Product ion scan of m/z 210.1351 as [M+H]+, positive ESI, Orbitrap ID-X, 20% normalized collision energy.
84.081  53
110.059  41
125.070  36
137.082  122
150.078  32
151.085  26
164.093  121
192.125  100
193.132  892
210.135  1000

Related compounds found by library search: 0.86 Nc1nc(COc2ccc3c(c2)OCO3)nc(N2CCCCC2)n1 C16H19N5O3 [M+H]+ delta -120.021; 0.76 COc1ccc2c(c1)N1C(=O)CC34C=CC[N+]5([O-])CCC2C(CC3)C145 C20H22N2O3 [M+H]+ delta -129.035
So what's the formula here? C9H15N5O
Best-matching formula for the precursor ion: C9H16N5O+
Fragmentation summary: 193.132 C9H15N5+, 192.125 C9H14N5+, 164.093 C7H10N5+, 150.078 C6H8N5+, 137.082 C6H9N4+, 125.070 C4H7N5+, 84.081 C5H10N+
Identify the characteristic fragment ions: 84.081 = tetrahydropyridinium (piperidine type)
Which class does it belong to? Amines
Which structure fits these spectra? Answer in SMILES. n1(O)c(N)cc(N2CCCCC2)nc1=N
Compound: minoxidil
